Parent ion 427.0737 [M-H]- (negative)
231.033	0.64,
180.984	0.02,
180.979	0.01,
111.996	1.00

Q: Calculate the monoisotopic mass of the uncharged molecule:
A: 428.0807
Q: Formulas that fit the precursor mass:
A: C13H17F4N6O2PS (+0.5 ppm), C21H18Cl2N4O2 (+0.7 ppm), C16H17F5N2O4S (-4.5 ppm), C24H14ClFN4O (-7.1 ppm); 314 CHNOPSFCl formulas within 10 ppm
Q: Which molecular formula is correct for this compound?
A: C21H18Cl2N4O2
Q: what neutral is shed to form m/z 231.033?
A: C9H9ClN2O
Q: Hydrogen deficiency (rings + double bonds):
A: 14
Q: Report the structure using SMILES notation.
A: CC(CN(C(=O)c1ccncc1Cl)c1ccccc1)NC(=O)c1ccncc1Cl
Q: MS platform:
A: Bruker timsTOF Pro 2
Q: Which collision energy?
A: 40 eV
Q: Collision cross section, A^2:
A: 193.3
